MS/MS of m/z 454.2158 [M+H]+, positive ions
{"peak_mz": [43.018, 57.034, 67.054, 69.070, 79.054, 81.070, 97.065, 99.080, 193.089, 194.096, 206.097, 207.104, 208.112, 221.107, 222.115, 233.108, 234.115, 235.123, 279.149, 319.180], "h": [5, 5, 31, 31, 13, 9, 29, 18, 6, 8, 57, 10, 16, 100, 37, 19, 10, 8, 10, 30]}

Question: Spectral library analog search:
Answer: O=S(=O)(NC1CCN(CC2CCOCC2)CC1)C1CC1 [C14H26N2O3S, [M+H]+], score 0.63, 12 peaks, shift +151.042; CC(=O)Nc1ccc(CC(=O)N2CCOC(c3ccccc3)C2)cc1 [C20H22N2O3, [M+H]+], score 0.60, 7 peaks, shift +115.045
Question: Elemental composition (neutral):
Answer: C25H31N3O3S
Question: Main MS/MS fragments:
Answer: 319.180 C21H23N2O+; 221.107 C15H13N2+; 206.097 C15H12N+; 69.070 C5H9+; 67.054 C5H7+
Question: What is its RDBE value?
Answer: 12
Question: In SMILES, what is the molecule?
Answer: O=S1(=O)CCN(Cc2cc(NCC3CCOCC3)c3[nH]c(-c4ccccc4)cc3c2)CC1
Question: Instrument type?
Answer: Orbitrap ID-X
Question: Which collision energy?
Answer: NCE 60
